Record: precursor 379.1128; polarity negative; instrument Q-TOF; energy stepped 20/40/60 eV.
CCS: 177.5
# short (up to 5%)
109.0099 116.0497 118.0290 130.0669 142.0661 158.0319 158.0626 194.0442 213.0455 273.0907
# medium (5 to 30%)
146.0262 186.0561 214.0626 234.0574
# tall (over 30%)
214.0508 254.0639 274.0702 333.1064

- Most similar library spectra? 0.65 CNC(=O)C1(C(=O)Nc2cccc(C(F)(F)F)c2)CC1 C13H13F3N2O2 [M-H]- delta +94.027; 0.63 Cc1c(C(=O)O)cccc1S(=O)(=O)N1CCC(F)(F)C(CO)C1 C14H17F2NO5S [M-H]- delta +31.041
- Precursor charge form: [M+HCOO]-
- Formula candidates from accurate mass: C14H17F3N2O4 (+1.7 ppm), C11H25Cl2FN4S (-4.5 ppm), C14H20ClF5O (+6.9 ppm), C9H15F5N6O2 (-9.2 ppm), C12H25F2O4PS (-10.0 ppm); 74 CHNOPSFCl formulas within 10 ppm
- Predicted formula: C14H17F3N2O4
- Proposed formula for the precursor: C15H18F3N2O6-
- Major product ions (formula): 333.1064 C14H16F3N2O4-; 274.0702 C12H11F3NO3-; 254.0639 C12H10F2NO3-; 234.0574 C12H9FNO3-; 186.0561 C11H8NO2-
- Structure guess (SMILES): Cc1cc(C(=O)N2CCCC(O)(CC(N)=O)C2)c(C(F)(F)F)o1
